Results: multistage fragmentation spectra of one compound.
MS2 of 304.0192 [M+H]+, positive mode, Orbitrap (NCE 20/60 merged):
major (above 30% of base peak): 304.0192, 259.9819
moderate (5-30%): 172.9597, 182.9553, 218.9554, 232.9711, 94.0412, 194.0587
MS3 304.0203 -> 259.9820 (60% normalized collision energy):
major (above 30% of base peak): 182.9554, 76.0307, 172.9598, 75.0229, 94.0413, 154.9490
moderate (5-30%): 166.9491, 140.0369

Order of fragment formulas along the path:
C12H11BrN5+ -(CH4N2)-> C11H7BrN3+
1. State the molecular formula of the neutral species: C12H10BrN5
2. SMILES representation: CNc1ncnc2c1cnn2-c1cccc(Br)c1
